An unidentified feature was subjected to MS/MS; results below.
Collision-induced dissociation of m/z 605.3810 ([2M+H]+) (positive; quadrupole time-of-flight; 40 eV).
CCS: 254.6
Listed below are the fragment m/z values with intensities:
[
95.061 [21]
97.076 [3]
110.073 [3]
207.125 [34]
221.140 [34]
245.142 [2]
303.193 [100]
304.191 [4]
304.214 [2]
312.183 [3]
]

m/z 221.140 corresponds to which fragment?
C11H17N4O+
Give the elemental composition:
C15H22N6O
Total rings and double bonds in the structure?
8
Which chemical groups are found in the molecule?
methoxy; tertiary amine; pyrrolidine; imidazole
Compound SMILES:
COC1CC(c2nc(C3CC3)n[nH]2)N(Cc2cncn2C)C1
